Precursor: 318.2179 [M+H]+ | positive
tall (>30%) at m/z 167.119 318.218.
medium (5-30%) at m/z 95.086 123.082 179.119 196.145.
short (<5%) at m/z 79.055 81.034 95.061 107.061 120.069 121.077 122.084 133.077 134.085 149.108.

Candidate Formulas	C18H27N3O2 (+0.9 ppm), C8H25F2N9O2 (+2.2 ppm), C16H32NO3P (-4.3 ppm), C16H26F3N3 (+8.6 ppm); 12 CHNOPSFCl formulas within 10 ppm
Formula	C18H27N3O2
Fragments	196.145 C10H18N3O+, 179.119 C10H15N2O+, 167.119 C9H15N2O+, 149.108 C9H13N2+, 123.082 C8H11O+, 122.084 C7H10N2+, 121.077 C7H9N2+, 95.086 C7H11+
Groups	amide, imidazole
Smiles	O1CCCC(CNC(=O)C=C2CCCCC2)C1c1nccn1C
Instrument	Bruker timsTOF Pro 2
Collision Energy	stepped 20/40/60 eV
Ccs	181.2
